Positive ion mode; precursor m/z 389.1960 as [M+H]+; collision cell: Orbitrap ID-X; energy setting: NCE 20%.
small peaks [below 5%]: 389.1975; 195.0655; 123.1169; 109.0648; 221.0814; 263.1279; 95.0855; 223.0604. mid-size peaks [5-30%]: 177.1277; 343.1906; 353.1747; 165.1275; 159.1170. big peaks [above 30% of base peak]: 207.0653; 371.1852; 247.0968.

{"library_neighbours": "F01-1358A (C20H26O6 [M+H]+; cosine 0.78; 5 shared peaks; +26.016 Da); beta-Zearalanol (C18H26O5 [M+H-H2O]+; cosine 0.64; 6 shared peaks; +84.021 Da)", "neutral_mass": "388.1886", "formula": "C22H28O6", "fragments": "371.1852 C22H27O5+; 343.1906 C21H27O4+; 247.0968 C14H15O4+; 207.0653 C11H11O4+; 177.1277 C12H17O+", "neutral_losses": "H2O (water) to 371.1852; CH2O2 (formic acid (or H2O + CO)) to 343.1906", "class": "Terpene lactones", "name": "Mycophenolic acid IV", "smiles": "COc1c(C)c2c(c(O)c1CC=C(C)CCC=C(C)CCC(=O)O)C(=O)OC2"}
